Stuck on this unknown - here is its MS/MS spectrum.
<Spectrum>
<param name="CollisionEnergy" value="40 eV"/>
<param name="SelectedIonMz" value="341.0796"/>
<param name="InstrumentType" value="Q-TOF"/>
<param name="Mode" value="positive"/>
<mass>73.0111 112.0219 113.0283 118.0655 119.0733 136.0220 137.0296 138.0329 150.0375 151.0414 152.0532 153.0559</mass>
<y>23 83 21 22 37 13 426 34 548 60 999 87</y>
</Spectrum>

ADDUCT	[M+H]+
FORMULA	C15H17FN2O2S2
SMILES	Cc1cnc(C(NS(=O)(=O)c2c(C)cccc2F)C2CC2)s1
